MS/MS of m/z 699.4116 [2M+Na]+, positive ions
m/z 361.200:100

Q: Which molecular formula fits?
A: C20H26N4O
Q: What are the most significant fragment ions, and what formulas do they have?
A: 361.200 C20H26N4NaO+
Q: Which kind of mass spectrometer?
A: Bruker timsTOF Pro 2
Q: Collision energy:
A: 20 eV
Q: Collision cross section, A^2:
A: 267.2
